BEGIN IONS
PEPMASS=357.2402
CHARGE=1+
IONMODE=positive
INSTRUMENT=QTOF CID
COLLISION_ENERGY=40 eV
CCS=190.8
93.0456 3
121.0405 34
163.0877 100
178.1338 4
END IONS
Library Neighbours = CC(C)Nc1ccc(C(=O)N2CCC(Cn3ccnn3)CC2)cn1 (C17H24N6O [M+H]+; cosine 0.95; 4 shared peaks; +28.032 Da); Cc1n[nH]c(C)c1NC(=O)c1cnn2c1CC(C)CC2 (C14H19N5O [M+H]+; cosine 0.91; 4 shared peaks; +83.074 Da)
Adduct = [M+H]+
Candidate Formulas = C19H28N6O (+1.3 ppm), C17H33N4O2P (-3.3 ppm), C21H37ClS (+6.9 ppm), C15H34ClFN4O2 (-7.0 ppm), C16H32N6OS (-8.2 ppm); 28 CHNOPSFCl formulas within 10 ppm
Formula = C19H28N6O
Groups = amide, pyridine, piperidine, pyrazole
Smiles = Cc1cc(N2CCCC(NC(=O)c3ccc(NC(C)C)nc3)C2)n(C)n1
